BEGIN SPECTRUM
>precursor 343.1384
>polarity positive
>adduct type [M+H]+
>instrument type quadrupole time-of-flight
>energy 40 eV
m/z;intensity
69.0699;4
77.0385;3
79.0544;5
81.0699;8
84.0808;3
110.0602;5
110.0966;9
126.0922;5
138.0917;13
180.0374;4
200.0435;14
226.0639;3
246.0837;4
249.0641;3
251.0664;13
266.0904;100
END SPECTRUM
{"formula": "C15H17F3N4O2", "smiles": "CNC(=O)CC1(O)CCCN(c2nc(C(F)(F)F)ccc2C#N)C1"}
